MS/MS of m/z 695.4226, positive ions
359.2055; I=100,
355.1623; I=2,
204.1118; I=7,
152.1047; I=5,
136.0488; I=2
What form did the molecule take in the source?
[2M+Na]+
Monoisotopic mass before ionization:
336.2161
Elemental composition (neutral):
C17H28N4O3
Which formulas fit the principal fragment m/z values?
359.2055 C17H28N4NaO3+; 204.1118 C9H15N3NaO+; 152.1047 C7H15NNaO+
Compound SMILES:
CC(NC(=O)NC1CCCCC1CO)c1nc(C2CCCC2)no1
MS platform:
Bruker timsTOF Pro 2
Collision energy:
stepped 20/40/60 eV
Collision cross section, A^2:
267.2
